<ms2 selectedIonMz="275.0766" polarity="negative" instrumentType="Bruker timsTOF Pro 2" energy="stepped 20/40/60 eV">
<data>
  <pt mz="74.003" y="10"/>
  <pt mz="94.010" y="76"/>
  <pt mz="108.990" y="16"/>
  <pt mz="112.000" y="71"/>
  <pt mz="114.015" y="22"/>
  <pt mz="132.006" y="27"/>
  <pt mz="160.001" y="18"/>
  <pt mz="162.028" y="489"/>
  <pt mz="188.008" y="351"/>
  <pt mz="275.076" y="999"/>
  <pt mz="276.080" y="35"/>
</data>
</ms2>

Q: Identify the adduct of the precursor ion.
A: [M-H]-
Q: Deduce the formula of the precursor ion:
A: C10H10F3N4O2-
Q: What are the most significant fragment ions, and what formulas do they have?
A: 188.008 C6HF3N3O-, 162.028 C5H3F3N3-, 112.000 C5F2N-
Q: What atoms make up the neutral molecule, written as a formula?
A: C10H11F3N4O2
Q: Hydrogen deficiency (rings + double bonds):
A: 6
Q: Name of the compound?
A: N-[6-(trifluoromethyl)pyridazin-3-yl]morpholine-4-carboxamide
Q: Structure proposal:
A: O=C(Nc1ccc(C(F)(F)F)nn1)N1CCOCC1
